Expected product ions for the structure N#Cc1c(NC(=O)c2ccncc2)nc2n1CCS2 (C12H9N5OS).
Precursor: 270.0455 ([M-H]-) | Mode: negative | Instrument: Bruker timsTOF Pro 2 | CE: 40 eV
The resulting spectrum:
short:
78.0348 / 118.0408 / 197.0492
medium:
106.0043 / 120.0203 / 146.0231 / 159.0312
tall:
104.0127 / 146.0359 / 210.0432 / 224.0579 / 242.0143
